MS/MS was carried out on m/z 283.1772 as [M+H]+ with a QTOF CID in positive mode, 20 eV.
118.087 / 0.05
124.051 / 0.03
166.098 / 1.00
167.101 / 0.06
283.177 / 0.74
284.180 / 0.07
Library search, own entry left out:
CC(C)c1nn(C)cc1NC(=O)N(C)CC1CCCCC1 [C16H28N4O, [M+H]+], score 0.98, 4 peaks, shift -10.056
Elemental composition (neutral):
C13H22N4O3
Proposed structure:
OCC1(NC(=O)Nc2cn(C)nc2C(C)C)CCOC1
Chemical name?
1-[3-(hydroxymethyl)oxolan-3-yl]-3-[1-methyl-3-(propan-2-yl)-1H-pyrazol-4-yl]urea
